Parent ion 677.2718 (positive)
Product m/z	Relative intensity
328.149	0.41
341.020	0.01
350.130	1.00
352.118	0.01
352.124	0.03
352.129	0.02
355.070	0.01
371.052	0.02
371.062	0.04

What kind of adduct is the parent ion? [2M+Na]+
Exact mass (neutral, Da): 327.1405
Give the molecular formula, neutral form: C18H21N3OS
Fragmentation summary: 350.130 C18H21N3NaOS+
Instrument: Bruker timsTOF Pro 2
CE: 40 eV
Collision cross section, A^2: 243.7
